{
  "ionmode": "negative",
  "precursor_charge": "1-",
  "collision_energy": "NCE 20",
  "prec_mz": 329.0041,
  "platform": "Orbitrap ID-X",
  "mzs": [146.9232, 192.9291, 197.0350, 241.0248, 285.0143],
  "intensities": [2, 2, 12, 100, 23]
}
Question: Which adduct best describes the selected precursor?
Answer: [M-H]-
Question: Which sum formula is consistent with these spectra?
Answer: C14H6N2O8
Question: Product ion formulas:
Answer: 285.0143 C13H5N2O6-, 241.0248 C12H5N2O4-, 197.0350 C11H5N2O2-
Question: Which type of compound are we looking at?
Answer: Quinolines and derivatives / Pyrroloquinolines
Question: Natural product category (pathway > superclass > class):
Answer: Alkaloids > Nicotinic acid alkaloids > Pyridine alkaloids
Question: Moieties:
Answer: carboxylic acid, ketone, pyridine
Question: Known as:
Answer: pyrroloquinoline quinone
Question: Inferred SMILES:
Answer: O=C(O)c1cc(C(=O)O)c2c(n1)C(=O)C(=O)c1cc(C(=O)O)[nH]c1-2
